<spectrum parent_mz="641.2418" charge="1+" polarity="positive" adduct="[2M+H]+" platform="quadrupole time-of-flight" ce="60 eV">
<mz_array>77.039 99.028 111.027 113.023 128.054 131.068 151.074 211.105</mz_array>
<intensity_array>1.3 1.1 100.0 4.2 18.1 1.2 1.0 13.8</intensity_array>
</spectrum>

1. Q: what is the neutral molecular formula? C14H19F3N2OS
2. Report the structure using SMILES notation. O=C(NCCc1cccs1)NC1CCC(C(F)(F)F)CC1
